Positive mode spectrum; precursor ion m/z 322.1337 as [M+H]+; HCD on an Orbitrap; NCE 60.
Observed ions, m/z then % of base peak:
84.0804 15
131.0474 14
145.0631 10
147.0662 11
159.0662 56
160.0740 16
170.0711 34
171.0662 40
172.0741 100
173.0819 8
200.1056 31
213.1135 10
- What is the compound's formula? C14H19N5O2S
- Can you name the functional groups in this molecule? sulfonamide; pyridine; piperidine; pyrimidine
- Identify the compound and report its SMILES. CN(C1CCCN(c2ncnc3cnccc23)C1)S(C)(=O)=O
- What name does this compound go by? N-methyl-N-(1-{pyrido[3,4-d]pyrimidin-4-yl}piperidin-3-yl)methanesulfonamide
